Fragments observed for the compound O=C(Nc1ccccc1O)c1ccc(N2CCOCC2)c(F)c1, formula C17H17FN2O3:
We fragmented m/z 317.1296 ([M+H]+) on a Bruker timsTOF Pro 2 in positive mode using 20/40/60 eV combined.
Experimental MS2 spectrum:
      m/z rel_int % Annotation
-----------------------------
 108.0399         3
 109.0451         9    C7H6F+
 116.0501         3
 122.0403         5   C7H5FN+
 124.0556         4   C7H7FN+
 136.0562         4   C8H7FN+
 138.0720         3   C8H9FN+
 180.0825         6 C10H11FNO+
 208.0776       100 C11H11FNO2+
 317.1303        33 C17H18FN2O3+
Collision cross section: 175.0
